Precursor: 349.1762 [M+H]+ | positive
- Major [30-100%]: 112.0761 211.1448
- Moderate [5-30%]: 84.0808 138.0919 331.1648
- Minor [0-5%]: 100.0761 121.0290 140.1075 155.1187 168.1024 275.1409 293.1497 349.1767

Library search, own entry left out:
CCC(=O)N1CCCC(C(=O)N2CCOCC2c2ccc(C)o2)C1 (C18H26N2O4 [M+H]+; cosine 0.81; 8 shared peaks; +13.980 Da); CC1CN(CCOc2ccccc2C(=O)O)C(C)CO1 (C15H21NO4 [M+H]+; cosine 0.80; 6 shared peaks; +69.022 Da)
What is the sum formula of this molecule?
C18H24N2O5
Notes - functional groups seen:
carboxylic acid, amide, benzene ring, piperidine
Write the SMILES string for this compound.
CCC(=O)N1CCCC(C(=O)NCCOc2ccc(C(=O)O)cc2)C1
Instrument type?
Bruker timsTOF Pro 2
Collision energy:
stepped 20/40/60 eV
CCS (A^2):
177.6
